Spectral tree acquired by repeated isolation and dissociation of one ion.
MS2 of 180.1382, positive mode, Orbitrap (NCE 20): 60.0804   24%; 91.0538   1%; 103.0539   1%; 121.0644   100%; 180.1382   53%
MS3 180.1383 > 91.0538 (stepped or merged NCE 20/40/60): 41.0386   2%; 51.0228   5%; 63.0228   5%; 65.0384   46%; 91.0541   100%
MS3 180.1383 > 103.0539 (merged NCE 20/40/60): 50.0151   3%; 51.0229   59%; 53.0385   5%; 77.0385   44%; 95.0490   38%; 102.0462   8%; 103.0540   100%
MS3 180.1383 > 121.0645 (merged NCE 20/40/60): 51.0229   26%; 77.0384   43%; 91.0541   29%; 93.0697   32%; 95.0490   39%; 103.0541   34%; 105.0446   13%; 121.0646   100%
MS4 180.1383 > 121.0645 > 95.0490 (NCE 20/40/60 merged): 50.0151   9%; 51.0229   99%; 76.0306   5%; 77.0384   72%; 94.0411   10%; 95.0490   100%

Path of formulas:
C11H18NO+ -(C4H11NO)-> C7H7+
C11H18NO+ -(C3H11NO)-> C8H7+
C11H18NO+ -(C3H9N)-> C8H9O+ -(C2H2)-> C6H7O+
- The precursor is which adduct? [M]+
- Best-fit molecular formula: C11H18NO+
- Where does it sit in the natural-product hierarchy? Alkaloids > Tyrosine alkaloids > Phenylethylamines
- Best-matching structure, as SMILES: C[N+](C)(C)CCc1ccc(O)cc1
- Annotated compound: Candicine
